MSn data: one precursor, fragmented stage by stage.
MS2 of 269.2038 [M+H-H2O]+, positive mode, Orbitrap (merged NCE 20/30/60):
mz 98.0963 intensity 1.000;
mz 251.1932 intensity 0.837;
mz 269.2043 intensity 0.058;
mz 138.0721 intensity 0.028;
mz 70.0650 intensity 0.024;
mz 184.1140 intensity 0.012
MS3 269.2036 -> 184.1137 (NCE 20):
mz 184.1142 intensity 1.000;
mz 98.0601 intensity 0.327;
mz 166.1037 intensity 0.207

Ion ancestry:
C13H26BN2O3+ -(C5H11N)-> C8H15BNO3+
Formula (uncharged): C13H27BN2O4
Which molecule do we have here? Arginase inhibitor 1
Structure, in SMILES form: NC(CCCCB(O)O)(CCN1CCCCC1)C(=O)O
